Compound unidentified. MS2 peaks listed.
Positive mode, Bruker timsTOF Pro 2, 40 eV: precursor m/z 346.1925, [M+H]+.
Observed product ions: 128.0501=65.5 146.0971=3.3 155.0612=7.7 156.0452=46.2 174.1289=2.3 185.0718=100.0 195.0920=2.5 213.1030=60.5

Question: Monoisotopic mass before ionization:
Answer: 345.1841
Question: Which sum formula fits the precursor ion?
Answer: C22H24N3O+
Question: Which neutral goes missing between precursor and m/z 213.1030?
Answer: C9H11N
Question: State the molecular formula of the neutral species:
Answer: C22H23N3O
Question: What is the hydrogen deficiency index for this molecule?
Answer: 13
Question: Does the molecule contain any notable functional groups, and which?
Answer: amide, tertiary amine, benzene ring, pyridine
Question: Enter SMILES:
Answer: O=C(NCCCN1CCc2ccccc2C1)c1ccc2ccccc2n1
